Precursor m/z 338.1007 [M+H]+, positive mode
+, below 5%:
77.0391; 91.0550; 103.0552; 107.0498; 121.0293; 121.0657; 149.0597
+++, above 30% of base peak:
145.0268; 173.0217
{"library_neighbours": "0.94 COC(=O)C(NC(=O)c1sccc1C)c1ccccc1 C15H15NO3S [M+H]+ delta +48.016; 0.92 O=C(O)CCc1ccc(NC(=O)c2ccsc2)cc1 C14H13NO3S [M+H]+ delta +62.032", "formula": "C17H14F3NO3", "fragments": "173.0217 C8H4F3O+, 145.0268 C7H4F3+", "name": "N-[(2,3-dihydro-1,4-benzodioxin-2-yl)methyl]-4-(trifluoromethyl)benzamide", "smiles": "O=C(NCC1COc2ccccc2O1)c1ccc(C(F)(F)F)cc1", "instrument": "Bruker timsTOF Pro 2", "collision_energy": "40 eV", "ccs": "173.7"}
